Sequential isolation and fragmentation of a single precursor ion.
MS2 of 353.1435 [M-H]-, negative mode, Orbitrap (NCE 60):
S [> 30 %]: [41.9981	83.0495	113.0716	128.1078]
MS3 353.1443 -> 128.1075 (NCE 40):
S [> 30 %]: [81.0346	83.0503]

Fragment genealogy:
C18H23ClFN2O2- -(C11H9ClFNO)-> C7H14NO-
formula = C18H24ClFN2O2
smiles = CN(CC1(O)CCCC1)C(=O)NC1CC(c2ccc(F)c(Cl)c2)C1
name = 3-[3-(3-chloro-4-fluorophenyl)cyclobutyl]-1-[(1-hydroxycyclopentyl)methyl]-1-methylurea
